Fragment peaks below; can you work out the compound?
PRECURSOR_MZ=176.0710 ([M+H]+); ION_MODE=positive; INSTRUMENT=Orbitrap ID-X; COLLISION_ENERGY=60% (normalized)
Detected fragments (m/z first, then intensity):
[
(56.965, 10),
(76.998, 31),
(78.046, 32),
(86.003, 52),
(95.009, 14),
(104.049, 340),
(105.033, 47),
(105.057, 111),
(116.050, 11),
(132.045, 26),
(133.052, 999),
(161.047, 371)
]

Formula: C10H9NO2
Smiles: COc1c[nH]c(=O)c2ccccc12
Name: 4-methoxy-2h-isoquinolin-1-one
